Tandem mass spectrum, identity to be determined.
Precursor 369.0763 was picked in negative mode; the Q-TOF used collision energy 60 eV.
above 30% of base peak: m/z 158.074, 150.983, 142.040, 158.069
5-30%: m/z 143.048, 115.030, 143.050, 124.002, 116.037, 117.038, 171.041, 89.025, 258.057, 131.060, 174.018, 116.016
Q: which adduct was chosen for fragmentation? [M-H]-. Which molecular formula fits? C18H15ClN4O3. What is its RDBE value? 13. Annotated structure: COC(=O)c1ccc(NC(=O)c2cncc(-c3cnn(C)c3)c2)cc1Cl. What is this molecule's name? methyl 2-chloro-4-[5-(1-methyl-1H-pyrazol-4-yl)pyridine-3-amido]benzoate.
